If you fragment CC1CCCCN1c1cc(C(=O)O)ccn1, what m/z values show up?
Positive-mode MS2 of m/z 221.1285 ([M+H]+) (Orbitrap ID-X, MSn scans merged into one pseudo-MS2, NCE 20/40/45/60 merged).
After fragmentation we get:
Peak m/z  RA (%)  Ion
51.023  7  C4H3+
55.054  27  C4H7+
66.034  27
76.018  4  C5H2N+
78.034  5  C5H4N+
95.060  3  C5H7N2+
105.045  13  C6H5N2+
133.040  2  C7H5N2O+
139.050  37  C6H7N2O2+
151.050  78  C7H7N2O2+
221.129  100  C12H17N2O2+
